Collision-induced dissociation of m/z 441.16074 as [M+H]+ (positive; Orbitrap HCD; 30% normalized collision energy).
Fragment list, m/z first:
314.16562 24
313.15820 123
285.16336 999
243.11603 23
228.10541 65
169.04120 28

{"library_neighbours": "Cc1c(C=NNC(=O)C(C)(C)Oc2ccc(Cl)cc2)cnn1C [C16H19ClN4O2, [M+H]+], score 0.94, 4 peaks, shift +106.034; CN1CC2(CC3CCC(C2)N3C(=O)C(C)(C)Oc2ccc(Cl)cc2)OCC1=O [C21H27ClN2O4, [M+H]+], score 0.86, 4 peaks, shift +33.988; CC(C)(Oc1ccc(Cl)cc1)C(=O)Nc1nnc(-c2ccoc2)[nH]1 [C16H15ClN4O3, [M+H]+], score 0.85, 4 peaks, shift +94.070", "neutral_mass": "440.1537", "formula": "C21H29ClN2O4S", "precursor_ion": "C21H30ClN2O4S+", "fragments": "313.15820 C15H25N2O3S+, 285.16336 C14H25N2O2S+, 228.10541 C11H18NO2S+", "groups": "amide; sulfonamide; benzene ring; aryl chloride", "smiles": "CC(C)(Oc1ccc(Cl)cc1)C(=O)NC1C2CC3CC1CC(NS(C)(=O)=O)(C3)C2"}
